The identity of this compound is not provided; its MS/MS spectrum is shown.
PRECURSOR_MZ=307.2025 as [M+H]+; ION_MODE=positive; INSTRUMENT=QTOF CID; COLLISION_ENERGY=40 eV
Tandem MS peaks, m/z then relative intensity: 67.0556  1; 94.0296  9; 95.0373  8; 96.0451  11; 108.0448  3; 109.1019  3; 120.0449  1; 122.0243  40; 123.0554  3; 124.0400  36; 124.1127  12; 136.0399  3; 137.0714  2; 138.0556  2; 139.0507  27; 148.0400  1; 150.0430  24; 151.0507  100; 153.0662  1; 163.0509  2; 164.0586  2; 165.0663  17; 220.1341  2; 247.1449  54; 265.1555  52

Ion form [M+H]+; neutral M computed as 307.2025 - 1.0073 = 306.1952.
For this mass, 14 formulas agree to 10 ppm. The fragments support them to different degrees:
C10H26N8OS +0.6 ppm, 22%
C17H26N2O3 +2.9 ppm, 98%
C12H27ClN6O +5.7 ppm, 59%
C11H27N6O2P +6.2 ppm, 43%
C10H23FN8O2 +7.9 ppm, 28%
On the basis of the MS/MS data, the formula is C17H26N2O3 (+2.9 ppm; 6 rings and double bonds).
Peak-by-peak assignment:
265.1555 C14H21N2O3+, loss of propene (C3H6)
247.1449 C14H19N2O2+, loss of C3H8O
151.0507 C7H7N2O2+, loss of C10H20O
124.0400 C6H6NO2+, loss of C11H21NO
122.0243 C6H4NO2+, loss of C11H23NO
Observed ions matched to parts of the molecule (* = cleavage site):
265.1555 *Oc1cncc(C(=O)NCC(O)C2CCCCC2)c1
247.1449 *c1cncc(C(=O)NCC(O)C2CCCCC2)c1
151.0507 *CNC(=O)c1cncc(O*)c1
124.0400 *Oc1cncc(C(*)=O)c1
Taken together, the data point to CC(C)Oc1cncc(C(=O)NCC(O)C2CCCCC2)c1 (C17H26N2O3).
